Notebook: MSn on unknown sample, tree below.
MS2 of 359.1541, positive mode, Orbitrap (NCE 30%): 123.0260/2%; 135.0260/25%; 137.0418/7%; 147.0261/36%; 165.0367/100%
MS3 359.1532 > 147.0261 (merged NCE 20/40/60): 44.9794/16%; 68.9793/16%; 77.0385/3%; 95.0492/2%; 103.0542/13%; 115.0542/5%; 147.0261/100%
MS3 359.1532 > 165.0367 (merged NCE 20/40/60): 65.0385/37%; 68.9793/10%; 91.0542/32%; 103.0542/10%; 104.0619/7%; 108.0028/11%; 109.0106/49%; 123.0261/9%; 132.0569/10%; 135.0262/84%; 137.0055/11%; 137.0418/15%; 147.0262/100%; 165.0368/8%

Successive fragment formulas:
C18H23N4O2S+ -(C9H16N4O2)-> C9H7S+
C18H23N4O2S+ -(C9H14N4O)-> C9H9OS+
{"adduct": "[M+H]+", "formula": "C18H22N4O2S", "smiles": "CCSc1ccccc1C(=O)N1CCC(n2cc(NC(C)=O)cn2)C1"}
